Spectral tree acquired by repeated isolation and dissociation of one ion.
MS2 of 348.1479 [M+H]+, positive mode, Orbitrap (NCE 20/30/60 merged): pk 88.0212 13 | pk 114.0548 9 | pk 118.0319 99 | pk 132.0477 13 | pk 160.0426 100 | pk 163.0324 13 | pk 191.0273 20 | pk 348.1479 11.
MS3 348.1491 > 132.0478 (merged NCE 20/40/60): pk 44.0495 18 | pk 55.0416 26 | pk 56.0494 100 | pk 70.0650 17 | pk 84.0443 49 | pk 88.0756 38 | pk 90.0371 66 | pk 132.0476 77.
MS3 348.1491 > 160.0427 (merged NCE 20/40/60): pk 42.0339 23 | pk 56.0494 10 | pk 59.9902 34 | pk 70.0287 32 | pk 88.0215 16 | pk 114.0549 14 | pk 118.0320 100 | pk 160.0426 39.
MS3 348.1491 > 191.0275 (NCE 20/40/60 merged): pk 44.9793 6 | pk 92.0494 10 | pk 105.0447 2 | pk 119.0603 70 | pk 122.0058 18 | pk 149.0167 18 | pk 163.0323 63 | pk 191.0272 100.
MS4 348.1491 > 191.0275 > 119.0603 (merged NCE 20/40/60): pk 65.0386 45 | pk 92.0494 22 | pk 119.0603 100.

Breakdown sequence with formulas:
C16H22N5O2S+ -(C11H12N4O)-> C5H10NOS+
C16H22N5O2S+ -(C10H12N4)-> C6H10NO2S+
Molecular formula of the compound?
C16H21N5O2S
2D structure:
CC(C)c1ccc(-n2nnnc2SCC(=O)N2CCOCC2)cc1
